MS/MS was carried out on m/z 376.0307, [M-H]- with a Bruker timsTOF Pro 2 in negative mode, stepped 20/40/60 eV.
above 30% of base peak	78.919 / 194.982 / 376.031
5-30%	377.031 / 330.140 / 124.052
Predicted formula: C16H16BrN3O3. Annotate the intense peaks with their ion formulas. 194.982 C9H8Br-; 124.052 C5H6N3O-; 78.919 Br-. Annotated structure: Cn1cc(C(=O)N2CC(C(=O)O)C(c3ccc(Br)cc3)C2)cn1.
